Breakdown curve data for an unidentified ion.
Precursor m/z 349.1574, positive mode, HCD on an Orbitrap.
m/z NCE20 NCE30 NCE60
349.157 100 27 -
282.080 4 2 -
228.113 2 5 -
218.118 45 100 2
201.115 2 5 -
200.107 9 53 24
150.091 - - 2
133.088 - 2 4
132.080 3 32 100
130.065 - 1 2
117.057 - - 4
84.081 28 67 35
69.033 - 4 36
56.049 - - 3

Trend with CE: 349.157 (C18H25N2O3S+) dominant early, 132.080 (C9H10N+) dominant late.
{"adduct": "[M+H]+", "fragments": "200.107 C13H14NO+; 132.080 C9H10N+; 84.081 C5H10N+; 69.033 C4H5O+", "formula": "C18H24N2O3S", "smiles": "c12cc(C)c(S(=O)(=O)N3CCCCC3)cc1N(C(=O)C1CC1)CC2", "name": "1-CYCLOPROPANECARBONYL-5-METHYL-6-(PIPERIDINE-1-SULFONYL)-2,3-DIHYDRO-1H-INDOLE"}
